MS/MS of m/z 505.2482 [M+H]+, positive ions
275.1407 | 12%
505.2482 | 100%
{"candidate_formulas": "C25H36N4O5S (+0.6 ppm), C26H29FN8O2 (+2.3 ppm), C20H37ClF4N6S (-3.1 ppm), C21H44O9S2 (-3.5 ppm); 123 CHNOPSFCl formulas within 5 ppm", "formula": "C25H36N4O5S", "precursor_ion": "C25H37N4O5S+", "class": "Organoheterocyclic compounds / Quinolines and derivatives", "smiles": "CC(C)n1c(=O)c(C(=O)NC2CC3CCC(C2)N3CC(O)CN(C)S(C)(=O)=O)cc2ccccc21", "name": "Velusetrag", "instrument": "Orbitrap ID-X", "collision_energy": "NCE 20"}
